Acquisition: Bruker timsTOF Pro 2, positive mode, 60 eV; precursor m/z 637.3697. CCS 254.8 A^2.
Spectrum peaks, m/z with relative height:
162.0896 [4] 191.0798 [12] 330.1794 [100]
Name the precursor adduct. [2M+Na]+. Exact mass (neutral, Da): 307.1896. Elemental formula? C16H25N3O3. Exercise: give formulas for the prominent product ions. 330.1794 C16H25N3NaO3+, 162.0896 C8H13NNaO+. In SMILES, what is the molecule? CC(C)c1cc(C(=O)N2CCCCC2CCC(=O)O)nn1C.
